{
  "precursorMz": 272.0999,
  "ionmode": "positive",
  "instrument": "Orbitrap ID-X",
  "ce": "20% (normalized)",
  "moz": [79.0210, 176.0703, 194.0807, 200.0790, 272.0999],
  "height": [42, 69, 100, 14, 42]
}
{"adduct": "[M+Na]+", "formula": "C12H15N3O3", "smiles": "c1(=O)cc(C)c2c(C)n(C)nc2n1CCC(=O)O"}
